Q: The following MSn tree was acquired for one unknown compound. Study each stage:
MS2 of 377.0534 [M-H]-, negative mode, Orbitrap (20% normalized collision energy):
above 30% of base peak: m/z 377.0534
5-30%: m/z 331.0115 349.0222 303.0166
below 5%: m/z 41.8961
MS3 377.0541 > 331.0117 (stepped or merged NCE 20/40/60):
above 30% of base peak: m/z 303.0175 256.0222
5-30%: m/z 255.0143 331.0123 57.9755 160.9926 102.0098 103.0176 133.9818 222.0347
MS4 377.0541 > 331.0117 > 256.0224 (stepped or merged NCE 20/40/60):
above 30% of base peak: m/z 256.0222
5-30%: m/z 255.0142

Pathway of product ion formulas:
C16H14FN4O2S2- -(C2H6O)-> C14H8FN4OS2- -(C2H3OS)-> C12H5FN4S-
1. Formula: C16H15FN4O2S2
2. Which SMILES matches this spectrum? CCOC(=O)c1sc2nc(SC)nc(Nc3ccc(F)cc3)c2c1N
